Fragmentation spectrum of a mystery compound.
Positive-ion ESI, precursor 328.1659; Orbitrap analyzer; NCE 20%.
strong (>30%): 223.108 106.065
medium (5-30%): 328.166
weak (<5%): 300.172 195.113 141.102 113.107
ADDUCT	[M+H]+
FORMULA	C18H21N3O3
SMILES	O=C(C1CC(=O)N(c2ccccc2)C1)N1CCN(C2CC2)C(=O)C1
